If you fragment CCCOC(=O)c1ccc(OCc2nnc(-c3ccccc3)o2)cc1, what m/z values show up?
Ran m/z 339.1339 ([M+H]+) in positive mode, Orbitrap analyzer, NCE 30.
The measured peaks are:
strong (>30%): 103.0540 105.0333 159.0551 160.0629 297.0867
medium (5-30%): 279.0762 339.1327
